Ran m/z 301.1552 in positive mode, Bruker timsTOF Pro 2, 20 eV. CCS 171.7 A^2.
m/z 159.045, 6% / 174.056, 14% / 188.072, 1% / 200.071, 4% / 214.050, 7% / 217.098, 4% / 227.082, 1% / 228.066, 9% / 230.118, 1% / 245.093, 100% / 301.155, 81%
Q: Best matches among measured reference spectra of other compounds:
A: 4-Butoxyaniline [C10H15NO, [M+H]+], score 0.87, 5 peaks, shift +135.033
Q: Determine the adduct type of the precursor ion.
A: [M+H-CH3OH]+
Q: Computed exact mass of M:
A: 332.1736
Q: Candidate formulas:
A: C18H30ClFS (+0.2 ppm), C10H26ClFN6O3 (+0.7 ppm), C9H26FN6O4P (+1.3 ppm), C18H24N2O4 (+1.6 ppm), C18H25ClN4 (-7.9 ppm); 34 CHNOPSFCl formulas within 10 ppm
Q: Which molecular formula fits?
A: C18H24N2O4
Q: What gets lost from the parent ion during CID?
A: C4H8 (butene) to 245.093
Q: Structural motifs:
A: amide, methoxy, benzene ring, furan
Q: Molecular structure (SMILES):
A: COCc1c(C(=O)N(C)CC(=O)NC(C)(C)C)oc2ccccc12
